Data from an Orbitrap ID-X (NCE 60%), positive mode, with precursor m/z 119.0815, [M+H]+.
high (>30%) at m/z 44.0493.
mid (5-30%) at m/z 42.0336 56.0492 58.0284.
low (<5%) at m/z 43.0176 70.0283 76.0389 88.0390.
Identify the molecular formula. C4H10N2O2. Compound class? Carboxylic acids and derivatives. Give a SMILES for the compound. CNCC(N)C(=O)O. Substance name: alpha-Amino-beta-methylaminopropionic acid. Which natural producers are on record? Cycas circinalis, Cycas revoluta.
